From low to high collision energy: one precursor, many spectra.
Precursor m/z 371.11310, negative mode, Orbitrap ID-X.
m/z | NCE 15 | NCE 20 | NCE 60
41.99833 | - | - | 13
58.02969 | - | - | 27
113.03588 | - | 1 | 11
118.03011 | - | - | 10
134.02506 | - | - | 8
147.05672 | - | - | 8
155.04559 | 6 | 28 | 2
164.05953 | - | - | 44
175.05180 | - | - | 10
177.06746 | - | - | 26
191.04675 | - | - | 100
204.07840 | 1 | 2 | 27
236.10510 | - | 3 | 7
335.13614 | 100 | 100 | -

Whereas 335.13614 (C15H19N4O5-) is the most intense fragment under gentle conditions, 191.04675 (C9H7N2O3-) prevails under harsh ones.
ADDUCT	[M+Cl]-
FRAGMENTS	335.13614 C15H19N4O5-, 204.07840 C10H10N3O2-, 191.04675 C9H7N2O3-, 177.06746 C9H9N2O2-, 175.05180 C9H7N2O2-, 155.04559 C6H7N2O3-, 113.03588 C4H5N2O2-, 58.02969 C2H4NO-
FORMULA	C15H20N4O5
SMILES	CNC(=O)c1ccc(OC)c(NC(=O)CNC(=O)CNC(C)=O)c1
